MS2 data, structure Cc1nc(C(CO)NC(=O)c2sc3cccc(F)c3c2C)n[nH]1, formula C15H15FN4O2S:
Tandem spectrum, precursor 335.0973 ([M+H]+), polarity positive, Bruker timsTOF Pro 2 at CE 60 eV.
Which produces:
m/z 165.017; RelativeIntensity 100; ann C9H6FS+ | m/z 193.012; RelativeIntensity 34; ann C10H6FOS+ | m/z 145.011; RelativeIntensity 33; ann C9H5S+ | m/z 133.045; RelativeIntensity 7 | m/z 121.045; RelativeIntensity 7 | m/z 101.039; RelativeIntensity 5 | m/z 97.064; RelativeIntensity 2
